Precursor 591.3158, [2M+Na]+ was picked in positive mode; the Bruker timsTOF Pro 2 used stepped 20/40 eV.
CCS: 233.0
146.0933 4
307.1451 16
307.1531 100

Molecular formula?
C16H20N4O
Fragmentation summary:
307.1531 C16H20N4NaO+
Proposed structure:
Cc1[nH]ncc1C(=O)N1Cc2ccccc2N(C)CC1C
